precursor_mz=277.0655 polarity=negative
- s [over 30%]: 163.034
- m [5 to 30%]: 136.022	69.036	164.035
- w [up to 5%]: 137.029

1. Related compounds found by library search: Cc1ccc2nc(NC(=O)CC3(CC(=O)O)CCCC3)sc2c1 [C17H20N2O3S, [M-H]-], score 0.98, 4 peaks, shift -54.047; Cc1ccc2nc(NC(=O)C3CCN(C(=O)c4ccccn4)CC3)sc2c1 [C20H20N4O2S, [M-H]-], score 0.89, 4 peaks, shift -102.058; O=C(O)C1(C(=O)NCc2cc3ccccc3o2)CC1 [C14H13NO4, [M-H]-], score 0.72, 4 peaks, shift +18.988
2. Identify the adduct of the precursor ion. [M-H]-
3. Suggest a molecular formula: C13H14N2O3S
4. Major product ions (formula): 163.034 C8H7N2S-; 136.022 C7H6NS-; 69.036 C4H5O-
5. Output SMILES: c1(NC(=O)CCCC(=O)O)nc2ccc(C)cc2s1
6. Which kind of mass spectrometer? Bruker timsTOF Pro 2
7. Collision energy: 40 eV
8. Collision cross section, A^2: 164.9
